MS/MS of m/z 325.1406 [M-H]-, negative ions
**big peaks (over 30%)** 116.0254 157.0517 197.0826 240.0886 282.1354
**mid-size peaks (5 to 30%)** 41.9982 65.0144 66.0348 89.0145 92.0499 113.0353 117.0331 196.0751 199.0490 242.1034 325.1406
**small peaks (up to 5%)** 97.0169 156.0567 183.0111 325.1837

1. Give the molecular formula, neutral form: C16H18N6O2
2. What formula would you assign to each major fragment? 240.0886 C12H10N5O-; 197.0826 C11H9N4-; 157.0517 C8H5N4-; 117.0331 C6H3N3-; 116.0254 C6H2N3-; 89.0145 C5HN2-; 65.0144 C3HN2-; 41.9982 CNO-
3. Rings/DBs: 11
4. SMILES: CC(C)NC(=O)Cc1nnc2cc(-c3nc(C4CC4)no3)ccn12
5. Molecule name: 2-[7-(3-CYCLOPROPYL-1,2,4-OXADIAZOL-5-YL)-[1,2,4]TRIAZOLO[4,3-A]PYRIDIN-3-YL]-N-(PROPAN-2-YL)ACETAMIDE
6. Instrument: Orbitrap ID-X, MSn scans merged into one pseudo-MS2
7. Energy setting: stepped or merged NCE 20/30/40/60
